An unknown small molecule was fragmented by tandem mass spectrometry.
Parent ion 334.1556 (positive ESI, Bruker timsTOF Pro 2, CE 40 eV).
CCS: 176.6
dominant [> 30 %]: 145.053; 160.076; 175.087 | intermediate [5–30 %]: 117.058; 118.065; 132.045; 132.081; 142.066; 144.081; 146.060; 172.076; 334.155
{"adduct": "[M+H]+", "formula": "C20H19N3O2", "smiles": "N#Cc1ccccc1OCCN1CCC2(C1)C(=O)Nc1ccccc12", "name": "2-(2-{2-oxo-1,2-dihydrospiro[indole-3,3'-pyrrolidin]-1'-yl}ethoxy)benzonitrile"}
